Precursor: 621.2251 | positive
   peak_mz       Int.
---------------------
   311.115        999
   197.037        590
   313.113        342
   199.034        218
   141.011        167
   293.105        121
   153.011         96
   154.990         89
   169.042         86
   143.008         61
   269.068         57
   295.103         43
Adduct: [2M+H]+
Formula: C15H19ClN2O3
Groups: amide, lactam, benzene ring, aryl chloride
Smiles: CCCOc1ccc(Cl)cc1C(=O)NCC1CCC(=O)N1
Instrument: Bruker timsTOF Pro 2
Collision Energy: 20/40/60 eV combined
Ccs: 235.9
